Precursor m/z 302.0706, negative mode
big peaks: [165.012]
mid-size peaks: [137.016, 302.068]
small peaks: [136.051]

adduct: [M-H]-
neutral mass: 303.0775
formula: C15H14ClN3O2
smiles: Cc1c(C(=O)NCc2cnn(C)c2)oc2ccc(Cl)cc12
instrument: Bruker timsTOF Pro 2
collision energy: stepped 20/40/60 eV
ccs: 176.6
